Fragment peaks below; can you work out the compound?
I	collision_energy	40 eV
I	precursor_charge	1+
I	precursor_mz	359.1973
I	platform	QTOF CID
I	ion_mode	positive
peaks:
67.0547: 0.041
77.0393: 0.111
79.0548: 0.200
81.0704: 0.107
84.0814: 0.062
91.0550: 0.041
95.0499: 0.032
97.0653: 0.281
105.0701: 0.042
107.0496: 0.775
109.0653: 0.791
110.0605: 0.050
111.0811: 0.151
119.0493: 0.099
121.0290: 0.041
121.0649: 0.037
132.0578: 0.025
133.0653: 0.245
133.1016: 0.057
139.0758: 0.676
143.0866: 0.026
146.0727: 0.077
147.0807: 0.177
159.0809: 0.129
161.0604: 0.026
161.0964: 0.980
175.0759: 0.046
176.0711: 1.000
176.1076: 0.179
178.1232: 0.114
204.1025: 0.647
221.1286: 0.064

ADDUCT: [M+H]+
FORMULA: C20H26N2O4
SMILES: C1(c2ccc(O)cc2)CCN(C(=O)NC(COC)c2ccc(C)o2)CC1
